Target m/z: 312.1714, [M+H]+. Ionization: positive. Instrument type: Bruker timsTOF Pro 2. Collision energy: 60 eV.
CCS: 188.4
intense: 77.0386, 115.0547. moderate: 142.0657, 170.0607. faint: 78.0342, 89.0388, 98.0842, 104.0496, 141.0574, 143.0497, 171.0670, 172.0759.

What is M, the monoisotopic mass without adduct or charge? 311.1634. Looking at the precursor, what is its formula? C18H22N3O2+. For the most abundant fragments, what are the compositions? 172.0759 C11H10NO+; 171.0670 C11H9NO+; 170.0607 C11H8NO+; 142.0657 C10H8N+; 141.0574 C10H7N+; 98.0842 C5H10N2+; 77.0386 C6H5+. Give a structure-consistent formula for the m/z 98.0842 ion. C5H10N2+. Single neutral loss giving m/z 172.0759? C7H12N2O. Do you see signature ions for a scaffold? 77.0386 = phenyl. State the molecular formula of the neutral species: C18H21N3O2. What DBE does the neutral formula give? 10. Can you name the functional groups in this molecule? amide, tertiary amine, benzene ring, pyridine, piperazine. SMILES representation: CC1CN(C)CCN1C(=O)c1ccnc(Oc2ccccc2)c1.
